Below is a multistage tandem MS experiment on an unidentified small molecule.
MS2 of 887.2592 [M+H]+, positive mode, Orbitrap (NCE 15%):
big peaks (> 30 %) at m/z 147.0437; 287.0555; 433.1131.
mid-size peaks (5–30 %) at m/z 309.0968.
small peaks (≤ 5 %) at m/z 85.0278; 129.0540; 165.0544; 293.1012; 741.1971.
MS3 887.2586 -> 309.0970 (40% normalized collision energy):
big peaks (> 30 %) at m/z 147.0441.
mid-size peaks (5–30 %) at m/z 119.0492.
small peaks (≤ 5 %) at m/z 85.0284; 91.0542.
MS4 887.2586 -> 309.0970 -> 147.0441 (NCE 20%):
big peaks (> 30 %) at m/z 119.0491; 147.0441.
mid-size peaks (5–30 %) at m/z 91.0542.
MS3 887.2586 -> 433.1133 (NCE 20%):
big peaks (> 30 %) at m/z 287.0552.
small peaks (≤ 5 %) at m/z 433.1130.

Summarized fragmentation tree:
C42H47O21+ -(C21H26O11)-> C21H21O10+
Suggest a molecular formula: C42H46O21. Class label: Flavonoids / Flavonoid glycosides. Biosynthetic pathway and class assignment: Shikimates and Phenylpropanoids; Flavonoids. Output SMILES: CC1OC(OCC2OC(Oc3c(-c4ccc(O)cc4)oc4cc(OC5OC(C)C(O)C(O)C5O)cc(O)c4c3=O)C(O)C(O)C2OC(=O)C=Cc2ccc(O)cc2)C(O)C(O)C1O. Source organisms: Eustoma exaltatum.
